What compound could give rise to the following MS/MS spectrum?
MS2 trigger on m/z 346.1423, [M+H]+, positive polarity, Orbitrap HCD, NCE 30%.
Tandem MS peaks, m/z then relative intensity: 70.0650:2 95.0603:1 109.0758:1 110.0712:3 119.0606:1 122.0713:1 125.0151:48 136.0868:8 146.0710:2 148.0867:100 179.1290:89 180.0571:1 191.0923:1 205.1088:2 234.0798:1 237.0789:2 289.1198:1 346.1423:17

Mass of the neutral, [M+H]+ basis: 346.1423 - 1.0073 = 345.1350 Da
Accurate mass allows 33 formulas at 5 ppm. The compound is C17H20ClN5O (-1.8 ppm, 10 rings plus double bonds).
With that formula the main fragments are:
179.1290 C9H15N4+, loss of C8H6ClNO
148.0867 C8H10N3+, loss of C9H11ClN2O
136.0868 C7H10N3+, loss of C10H11ClN2O
125.0151 C7H6Cl+, loss of C10H15N5O; chlorobenzyl
110.0712 C5H8N3+, loss of C12H13ClN2O
Annotation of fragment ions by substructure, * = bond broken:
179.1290 *N(C)C1CN(c2ccc(C)nn2)C1
148.0867 *C1CN(c2ccc(C)nn2)C1
136.0868 *CN(C*)c1ccc(C)nn1
125.0151 *Cc1ccc(Cl)cc1
The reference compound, C(=O)(NCc1ccc(Cl)cc1)N(C)C1CN(c2ccc(C)nn2)C1, has the formula C17H20ClN5O.
